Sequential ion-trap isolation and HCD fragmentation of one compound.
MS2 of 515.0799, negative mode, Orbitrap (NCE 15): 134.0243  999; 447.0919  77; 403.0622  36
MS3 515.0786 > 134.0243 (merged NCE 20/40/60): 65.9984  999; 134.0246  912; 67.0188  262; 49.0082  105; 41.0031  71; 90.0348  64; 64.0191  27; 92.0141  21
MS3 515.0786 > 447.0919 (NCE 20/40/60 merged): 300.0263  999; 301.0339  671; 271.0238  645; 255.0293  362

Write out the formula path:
C21H13F6N4O5- -(C14H9F6N3O3)-> C7H4NO2-
- Which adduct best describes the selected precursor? [M+HCOO]-
- Formula: C20H12F6N4O3
- Please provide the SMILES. O=C(Nc1cnn(Cc2ccc(C(F)(F)F)cc2C(F)(F)F)c1)c1cc(-c2ccco2)on1
- Compound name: Ceapin-A7
